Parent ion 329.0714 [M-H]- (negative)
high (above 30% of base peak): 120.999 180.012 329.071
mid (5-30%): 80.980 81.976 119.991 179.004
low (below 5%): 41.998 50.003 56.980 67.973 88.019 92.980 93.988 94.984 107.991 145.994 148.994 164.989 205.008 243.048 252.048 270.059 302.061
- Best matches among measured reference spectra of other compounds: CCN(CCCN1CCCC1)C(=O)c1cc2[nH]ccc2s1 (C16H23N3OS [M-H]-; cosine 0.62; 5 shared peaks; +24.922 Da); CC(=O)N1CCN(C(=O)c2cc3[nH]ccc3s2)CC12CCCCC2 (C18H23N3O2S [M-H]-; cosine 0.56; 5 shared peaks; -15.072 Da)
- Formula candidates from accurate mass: C15H14N4O3S (0.0 ppm), C15H20ClO4P (-0.3 ppm), C13H16F2N4S2 (+0.7 ppm), C8H20ClN6O2PS (-2.4 ppm), C12H12F2N4O5 (+3.3 ppm); 42 CHNOPSFCl formulas within 5 ppm
- what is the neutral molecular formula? C15H14N4O3S
- Calculated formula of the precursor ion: C15H13N4O3S-
- Fragment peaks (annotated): 180.012 C8H6NO2S-; 164.989 C7H3NO2S-; 120.999 C6H3NS-; 119.991 C6H2NS-; 41.998 CNO-
- What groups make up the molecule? ester; amide; methoxy; thiophene; pyrazole
- SMILES: COC(=O)c1cc2[nH]c(C(=O)N3Cc4cnn(C)c4C3)cc2s1
- Instrument: Orbitrap ID-X, MSn scans merged into one pseudo-MS2
- Which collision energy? merged NCE 20/40/45/60
